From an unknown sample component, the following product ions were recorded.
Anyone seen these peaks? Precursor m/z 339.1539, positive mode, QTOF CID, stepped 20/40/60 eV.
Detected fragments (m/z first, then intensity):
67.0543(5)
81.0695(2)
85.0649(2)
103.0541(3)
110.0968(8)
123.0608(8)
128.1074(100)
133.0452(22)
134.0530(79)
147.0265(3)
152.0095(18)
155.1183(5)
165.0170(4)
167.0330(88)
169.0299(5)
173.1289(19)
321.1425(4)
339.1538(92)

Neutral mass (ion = [M+H]+): 339.1539 - 1.0073 = 338.1466 Da.
Even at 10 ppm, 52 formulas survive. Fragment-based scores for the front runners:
C17H23FN2O2S +0.6 ppm, 97%
C12H18N8O4 +4.5 ppm, 69%
C10H20F2N8OS +5.1 ppm, 87%
C8H22F3N6O3P +6.8 ppm, 84%
C17H20F2N2O3 +7.2 ppm, 69%
Fragment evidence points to C17H23FN2O2S; deviation +0.6 ppm, 7 rings plus double bonds.
Proposed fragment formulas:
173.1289 C8H17N2O2+, loss of C9H7FS
167.0330 C9H8FS+, loss of C8H16N2O2
152.0095 C8H5FS+, loss of C9H19N2O2
134.0530 C9H7F+, loss of C8H17N2O2S
133.0452 C9H6F+, loss of C8H18N2O2S
128.1074 C7H14NO+, loss of C10H10FNOS
110.0968 C7H12N+, loss of C10H12FNO2S
Cleavage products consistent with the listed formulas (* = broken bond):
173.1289 *NC(=O)CN(C)C1CCCC1O
167.0330 *C1CCSc2c(F)cccc21
152.0095 *CCSc1c(*)cccc1F
128.1074 *CN(C)C1CCCC1O
Correct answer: S1CCC(NC(=O)CN(C)C2CCCC2O)c2cccc(F)c21 with formula C17H23FN2O2S
Record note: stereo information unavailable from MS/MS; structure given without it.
